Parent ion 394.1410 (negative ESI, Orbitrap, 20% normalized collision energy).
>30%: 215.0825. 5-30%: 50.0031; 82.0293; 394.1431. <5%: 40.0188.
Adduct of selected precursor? [M-H]-
Determine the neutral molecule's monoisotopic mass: 395.1481
Suggest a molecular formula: C21H21N3O5
Substructure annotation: amide, methoxy, benzene ring
Compound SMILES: c1(=O)cc(OC)c(C(=O)Nc2cc(OC)cc(OC)c2)nn1-c1ccc(C)cc1
